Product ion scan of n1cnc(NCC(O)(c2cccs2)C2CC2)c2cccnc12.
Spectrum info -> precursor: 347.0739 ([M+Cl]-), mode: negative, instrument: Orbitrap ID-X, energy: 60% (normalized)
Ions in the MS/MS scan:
strong (>30%): 227.0942 [C12H11N4O-] 145.0517 [C7H5N4-] 82.9957 [C4H3S-] 159.0674 [C8H7N4-]
medium (5-30%): 132.0564 [C7H6N3-] 209.0835 [C12H9N4-] 201.0780 [C10H9N4O-] 148.0513 130.0408 [C7H4N3-] 172.0878 199.0994 [C11H11N4-] 181.0103 158.0596 [C8H6N4-] 200.0829 [C11H10N3O-] 157.0518 [C8H5N4-] 185.0467 [C9H5N4O-]
